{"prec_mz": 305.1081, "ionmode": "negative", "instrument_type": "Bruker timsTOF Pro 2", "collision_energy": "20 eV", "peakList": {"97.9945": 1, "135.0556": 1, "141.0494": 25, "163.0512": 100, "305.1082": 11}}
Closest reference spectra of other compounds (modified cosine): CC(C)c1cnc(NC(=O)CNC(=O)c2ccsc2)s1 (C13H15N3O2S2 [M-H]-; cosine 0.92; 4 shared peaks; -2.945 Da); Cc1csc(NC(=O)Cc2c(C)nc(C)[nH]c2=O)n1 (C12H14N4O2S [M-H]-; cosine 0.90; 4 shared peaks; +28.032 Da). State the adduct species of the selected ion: [M-H]-. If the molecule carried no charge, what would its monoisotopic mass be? 306.1150. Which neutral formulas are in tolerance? C14H18N4O2S (+1.1 ppm), C13H20ClFN2O3 (+2.4 ppm), C11H20Cl2N6 (+8.9 ppm), C10H20F2O8 (+9.0 ppm); 43 CHNOPSFCl formulas within 10 ppm. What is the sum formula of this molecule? C14H18N4O2S. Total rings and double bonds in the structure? 8. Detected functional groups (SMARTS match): amide, thiazole, pyrimidine. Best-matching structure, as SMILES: Cc1nc(C)c(CC(=O)Nc2nc(C(C)C)cs2)c(=O)[nH]1.
